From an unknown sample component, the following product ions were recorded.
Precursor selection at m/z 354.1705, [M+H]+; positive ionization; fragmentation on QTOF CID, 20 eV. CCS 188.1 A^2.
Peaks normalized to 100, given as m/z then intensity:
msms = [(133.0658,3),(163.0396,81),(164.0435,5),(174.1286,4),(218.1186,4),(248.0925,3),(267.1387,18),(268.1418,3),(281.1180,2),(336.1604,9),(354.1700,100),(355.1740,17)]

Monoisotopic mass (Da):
353.1627
Precursor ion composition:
C21H24NO4+
Fragmentation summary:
336.1604 C21H22NO3+; 218.1186 C13H16NO2+; 174.1286 C12H16N+; 163.0396 C9H7O3+; 133.0658 C9H9O+
Propose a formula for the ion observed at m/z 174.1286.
C12H16N+
Losses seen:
H2O (water) to 336.1604
Give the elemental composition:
C21H23NO4
What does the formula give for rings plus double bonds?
11
Functional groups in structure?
amide; benzene ring; morpholine
SMILES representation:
c1(CC)ccc(C2CN(C(=O)c3cccc4c3OCCO4)CCO2)cc1
